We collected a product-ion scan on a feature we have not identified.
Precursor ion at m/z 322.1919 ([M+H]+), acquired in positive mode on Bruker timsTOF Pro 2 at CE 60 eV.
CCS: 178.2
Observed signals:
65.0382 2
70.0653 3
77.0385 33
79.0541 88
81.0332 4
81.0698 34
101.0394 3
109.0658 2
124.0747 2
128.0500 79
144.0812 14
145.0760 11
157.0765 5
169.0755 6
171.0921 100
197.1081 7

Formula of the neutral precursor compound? C20H23N3O
What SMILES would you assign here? O=C(C1CC12CCC2)N1CCN(c2ccc3ccccc3n2)CC1
